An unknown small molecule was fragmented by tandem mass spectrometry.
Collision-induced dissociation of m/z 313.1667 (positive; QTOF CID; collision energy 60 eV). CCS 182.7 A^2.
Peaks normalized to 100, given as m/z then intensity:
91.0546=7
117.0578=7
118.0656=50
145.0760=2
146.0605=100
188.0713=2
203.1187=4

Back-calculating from [M+H]+, 313.1667 - 1.0073 yields a neutral mass of 312.1594 Da.
Against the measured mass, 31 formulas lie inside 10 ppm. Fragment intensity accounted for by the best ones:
C14H21FN4O3 -1.1 ppm, 97%
C17H20N4O2 +2.6 ppm, 99%
C15H25N2O3P -2.7 ppm, 97%
C10H17FN10O +7.5 ppm, 99%
C14H24N4O2S -8.2 ppm, 97%
Tie-break: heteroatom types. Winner C17H20N4O2 (+2.6 ppm, RDBE 10); runner-up C10H17FN10O needs more element kinds.
What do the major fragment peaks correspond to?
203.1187 C12H15N2O+, loss of C5H6N2O
146.0605 C9H8NO+, loss of C8H13N3O
118.0656 C8H8N+, loss of C9H13N3O2
117.0578 C8H7N+, loss of C9H14N3O2
91.0546 C7H7+, loss of C10H14N4O2; benzyl/tropylium
Structural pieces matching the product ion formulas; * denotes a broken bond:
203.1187 *CC(C)NC(=O)c1ccc2c(c1)CCN2*
118.0656 *c1ccc2c(c1)CCN2*
117.0578 *c1ccc2c(c1)CCN2*
Solution: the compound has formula C17H20N4O2 and SMILES CC(=O)N1CCc2cc(C(=O)NC(C)Cn3ccnc3)ccc21.
